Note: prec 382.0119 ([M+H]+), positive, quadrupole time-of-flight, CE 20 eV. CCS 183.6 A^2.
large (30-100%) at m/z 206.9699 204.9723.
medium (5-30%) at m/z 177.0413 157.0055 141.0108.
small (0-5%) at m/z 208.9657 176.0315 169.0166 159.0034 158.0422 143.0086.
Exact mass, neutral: 381.0049
Which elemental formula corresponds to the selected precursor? C14H12ClF3NO4S+
Identify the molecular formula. C14H11ClF3NO4S
Groups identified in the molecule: phenol, methoxy, aniline nitrogen, sulfonamide, benzene ring, trifluoromethyl, aryl chloride
Best-matching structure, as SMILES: COc1ccc(S(=O)(=O)Nc2cc(C(F)(F)F)ccc2O)cc1Cl
Identify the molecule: 3-chloro-N-[2-hydroxy-5-(trifluoromethyl)phenyl]-4-methoxybenzene-1-sulfonamide
